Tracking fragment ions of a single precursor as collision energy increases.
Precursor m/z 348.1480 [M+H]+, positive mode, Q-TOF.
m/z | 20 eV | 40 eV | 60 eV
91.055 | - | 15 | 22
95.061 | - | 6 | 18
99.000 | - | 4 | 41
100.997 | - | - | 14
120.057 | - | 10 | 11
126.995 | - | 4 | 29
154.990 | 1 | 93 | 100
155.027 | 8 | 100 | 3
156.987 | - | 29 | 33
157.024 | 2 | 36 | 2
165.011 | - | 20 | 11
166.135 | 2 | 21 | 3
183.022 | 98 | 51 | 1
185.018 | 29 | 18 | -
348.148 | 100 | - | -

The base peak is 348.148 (C18H23ClN3O2+) when the collision energy is low and 154.990 (C7H4ClO2+) when it is high.
1. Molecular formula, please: C18H22ClN3O2
2. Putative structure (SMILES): CCOc1cc(Cl)ccc1C(=O)N1CCC(Cc2cnn(C)c2)C1
